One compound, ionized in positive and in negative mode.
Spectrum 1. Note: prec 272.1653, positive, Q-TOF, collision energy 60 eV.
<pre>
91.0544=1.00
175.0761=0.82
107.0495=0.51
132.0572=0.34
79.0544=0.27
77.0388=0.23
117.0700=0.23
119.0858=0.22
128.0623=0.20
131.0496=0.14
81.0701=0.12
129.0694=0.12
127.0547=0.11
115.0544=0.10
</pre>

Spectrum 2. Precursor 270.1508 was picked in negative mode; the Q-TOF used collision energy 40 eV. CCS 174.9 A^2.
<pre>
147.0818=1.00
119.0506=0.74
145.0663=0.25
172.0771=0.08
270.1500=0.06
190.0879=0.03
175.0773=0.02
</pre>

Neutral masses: 271.1580 from 272.1653 as [M+H]+, 271.1581 from 270.1508 as [M-H]-.
{"formula": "C17H21NO2", "fragments": "from the [M-H]- precursor, 172.0771 C11H10NO-; 147.0818 C10H11O-; 145.0663 C10H9O-; 119.0506 C8H7O-", "smiles": "C1CCCc2cc(O)c(C(=O)NCC3C4CCC43)cc21"}
